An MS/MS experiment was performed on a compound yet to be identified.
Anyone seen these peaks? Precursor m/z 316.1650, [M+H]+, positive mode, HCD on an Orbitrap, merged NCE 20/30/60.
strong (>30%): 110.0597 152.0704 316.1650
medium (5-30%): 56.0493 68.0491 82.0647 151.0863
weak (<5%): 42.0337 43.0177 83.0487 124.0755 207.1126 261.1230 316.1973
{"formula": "C17H21N3O3", "smiles": "Cc1cc(OC2CN(C(=O)CCc3c(C)noc3C)C2)ccn1"}
